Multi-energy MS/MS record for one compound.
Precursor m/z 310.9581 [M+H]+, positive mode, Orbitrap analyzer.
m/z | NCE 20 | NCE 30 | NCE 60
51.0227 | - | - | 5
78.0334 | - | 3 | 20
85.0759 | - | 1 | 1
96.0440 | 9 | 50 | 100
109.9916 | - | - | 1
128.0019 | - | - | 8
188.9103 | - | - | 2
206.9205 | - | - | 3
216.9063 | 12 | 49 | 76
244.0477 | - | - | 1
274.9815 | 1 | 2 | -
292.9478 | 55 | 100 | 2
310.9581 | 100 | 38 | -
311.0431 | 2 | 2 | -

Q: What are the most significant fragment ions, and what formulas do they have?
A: 292.9478 C12H7BrClN2+, 216.9063 C7H3BrClO+, 78.0334 C5H4N+
Q: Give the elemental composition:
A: C12H8BrClN2O
Q: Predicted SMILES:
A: c1(Br)ccc(Cl)c(C(=O)Nc2ccccn2)c1
